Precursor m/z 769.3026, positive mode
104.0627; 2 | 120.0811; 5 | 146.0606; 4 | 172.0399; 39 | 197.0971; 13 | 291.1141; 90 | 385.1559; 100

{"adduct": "[2M+H]+", "formula": "C24H20N2O3", "precursor_ion": "C48H41N4O6+", "fragments": "385.1559 C24H21N2O3+; 291.1141 C18H15N2O2+; 197.0971 C14H13O+; 172.0399 C10H6NO2+; 120.0811 C8H10N+", "smiles": "O=C(NCc1ccc(COc2ccccc2)cc1)c1c[nH]c(=O)c2ccccc12", "instrument": "Bruker timsTOF Pro 2", "collision_energy": "20/40/60 eV combined", "ccs": "254.4"}
